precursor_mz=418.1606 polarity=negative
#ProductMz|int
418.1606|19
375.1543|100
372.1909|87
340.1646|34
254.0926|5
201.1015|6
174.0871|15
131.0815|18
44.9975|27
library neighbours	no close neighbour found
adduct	[M-H]-
neutral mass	419.1693
formula	C20H25N3O7
fragments	375.1543 C19H23N2O6-, 131.0815 C5H11N2O2-, 44.9975 CHO2-
instrument	Orbitrap ID-X
collision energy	NCE 20
